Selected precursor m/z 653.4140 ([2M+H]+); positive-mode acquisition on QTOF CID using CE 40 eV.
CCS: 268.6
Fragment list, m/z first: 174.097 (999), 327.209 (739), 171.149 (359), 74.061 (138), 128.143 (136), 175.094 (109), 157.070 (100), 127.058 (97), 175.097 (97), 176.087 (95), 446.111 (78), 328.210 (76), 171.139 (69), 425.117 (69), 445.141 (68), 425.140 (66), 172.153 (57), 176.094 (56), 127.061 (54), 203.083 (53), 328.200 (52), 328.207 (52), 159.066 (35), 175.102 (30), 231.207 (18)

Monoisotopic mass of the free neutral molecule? 326.2028
Elemental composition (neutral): C17H30N2O2S
RDBE: 4
Please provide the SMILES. O=C(NC1CCCCCCC1)NC1CCOC2(CCSC2)C1
